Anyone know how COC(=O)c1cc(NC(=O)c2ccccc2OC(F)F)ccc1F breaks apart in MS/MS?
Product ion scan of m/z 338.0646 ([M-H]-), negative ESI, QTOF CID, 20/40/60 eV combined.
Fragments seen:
{89.0272, 3%}  {93.0350, 12%}  {109.0337, 24%}  {153.0231, 5%}  {168.0468, 29%}  {288.0678, 100%}  {338.0649, 3%}
Collision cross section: 174.4
